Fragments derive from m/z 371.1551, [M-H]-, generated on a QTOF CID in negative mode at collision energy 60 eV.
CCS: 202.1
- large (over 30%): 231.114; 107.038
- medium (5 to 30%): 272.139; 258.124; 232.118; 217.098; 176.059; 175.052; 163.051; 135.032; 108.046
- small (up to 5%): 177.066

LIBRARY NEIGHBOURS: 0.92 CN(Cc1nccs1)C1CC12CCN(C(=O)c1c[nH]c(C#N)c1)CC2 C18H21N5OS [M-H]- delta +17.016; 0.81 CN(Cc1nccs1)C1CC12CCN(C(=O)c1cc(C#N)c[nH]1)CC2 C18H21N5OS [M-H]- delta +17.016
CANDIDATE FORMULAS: C19H24N4O2S (+1.0 ppm), C16H28ClF3N2S (+2.7 ppm), C16H30F2O3S2 (+5.2 ppm), C14H30FN2O4PS (-6.5 ppm), C13H22FN8O2P (+9.8 ppm); 83 CHNOPSFCl formulas within 10 ppm
FORMULA: C19H24N4O2S
PRECURSOR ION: C19H23N4O2S-
FRAGMENTS: 231.114 C13H15N2O2-; 175.052 C9H7N2O2-; 108.046 C6H6NO-
RDBE: 10
SMILES: Cc1cc(=O)[nH]cc1C(=O)N1CCC2(CC1)CC2N(C)Cc1nccs1
